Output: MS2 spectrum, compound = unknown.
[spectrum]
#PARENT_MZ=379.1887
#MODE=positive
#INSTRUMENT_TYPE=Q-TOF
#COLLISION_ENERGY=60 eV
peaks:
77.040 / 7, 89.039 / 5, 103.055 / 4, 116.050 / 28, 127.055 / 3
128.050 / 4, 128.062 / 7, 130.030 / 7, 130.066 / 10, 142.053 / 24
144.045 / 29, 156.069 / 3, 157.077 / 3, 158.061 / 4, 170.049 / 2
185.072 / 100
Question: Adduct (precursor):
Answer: [M+H]+
Question: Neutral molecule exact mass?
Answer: 378.1804
Question: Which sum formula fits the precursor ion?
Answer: C20H23N6O2+
Question: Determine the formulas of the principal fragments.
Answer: 185.072 C11H9N2O+; 157.077 C10H9N2+; 142.053 C9H6N2+; 128.050 C9H6N+; 77.040 C6H5+
Question: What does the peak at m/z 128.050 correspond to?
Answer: C9H6N+
Question: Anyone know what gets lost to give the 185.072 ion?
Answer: C9H14N4O
Question: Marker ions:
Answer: 77.040 = phenyl
Question: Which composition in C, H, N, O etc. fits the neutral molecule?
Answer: C20H22N6O2
Question: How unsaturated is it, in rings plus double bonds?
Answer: 13
Question: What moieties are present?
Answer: amide, methoxy, aniline nitrogen, benzene ring, piperazine, pyrazole, pyrimidine
Question: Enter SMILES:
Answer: c1ccccc1-c1nn(C)cc1C(=O)N1CCN(c2nccc(OC)n2)CC1
